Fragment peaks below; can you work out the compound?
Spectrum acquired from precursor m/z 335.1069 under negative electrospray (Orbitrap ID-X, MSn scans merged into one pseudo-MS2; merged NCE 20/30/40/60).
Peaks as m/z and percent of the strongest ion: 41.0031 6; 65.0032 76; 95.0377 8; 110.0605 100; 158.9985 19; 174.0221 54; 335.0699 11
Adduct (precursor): [M-H]-
Best-fit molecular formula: C16H20N2O4S
SMILES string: CN(C)S(=O)(=O)c1ccc(C(=O)NCCCc2ccccc2)o1
